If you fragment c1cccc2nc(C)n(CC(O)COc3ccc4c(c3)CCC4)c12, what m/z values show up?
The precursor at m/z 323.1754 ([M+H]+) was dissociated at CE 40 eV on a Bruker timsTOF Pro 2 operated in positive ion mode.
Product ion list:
323.1761  13;
189.1032  4;
175.0871  14;
173.1080  22;
146.0848  100;
145.1021  6;
145.0768  7;
145.0651  3;
133.0769  52;
132.0691  43;
131.0614  25;
119.0865  4;
117.0708  11;
115.0552  2;
105.0703  4;
92.0497  2;
91.0548  3
Ion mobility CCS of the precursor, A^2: 182.2
